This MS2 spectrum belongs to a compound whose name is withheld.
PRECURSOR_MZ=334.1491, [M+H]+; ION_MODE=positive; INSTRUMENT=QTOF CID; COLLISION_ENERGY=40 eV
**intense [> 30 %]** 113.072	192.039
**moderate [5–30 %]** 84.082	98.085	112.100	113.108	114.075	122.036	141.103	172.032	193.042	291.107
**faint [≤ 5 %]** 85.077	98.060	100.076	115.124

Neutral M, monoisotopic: 333.1413. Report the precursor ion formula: C13H19F3N5O2+. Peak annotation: 291.107 C11H14F3N4O2+; 192.039 C6H5F3N3O+; 172.032 C6H4F2N3O+; 141.103 C7H13N2O+; 113.108 C6H13N2+; 113.072 C5H9N2O+; 112.100 C6H12N2+; 98.085 C5H10N2+. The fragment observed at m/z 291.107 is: C11H14F3N4O2+. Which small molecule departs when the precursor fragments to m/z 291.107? C2H5N. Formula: C13H18F3N5O2. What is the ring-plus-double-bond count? 6. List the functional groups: amide, tertiary amine, pyrazole, trifluoromethyl. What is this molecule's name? 2-(4-methyl-1,4-diazepan-1-yl)-2-oxo-N-[1-(2,2,2-trifluoroethyl)-1H-pyrazol-3-yl]acetamide. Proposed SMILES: CN1CCCN(C(=O)C(=O)Nc2ccn(CC(F)(F)F)n2)CC1.
